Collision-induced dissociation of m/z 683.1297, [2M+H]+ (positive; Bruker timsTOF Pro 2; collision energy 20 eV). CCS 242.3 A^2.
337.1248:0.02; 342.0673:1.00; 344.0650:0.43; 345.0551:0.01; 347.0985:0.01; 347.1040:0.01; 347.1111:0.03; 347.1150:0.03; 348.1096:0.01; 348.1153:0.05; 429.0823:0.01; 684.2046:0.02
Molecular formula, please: C14H16ClN3O3S. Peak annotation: 342.0673 C14H17ClN3O3S+.
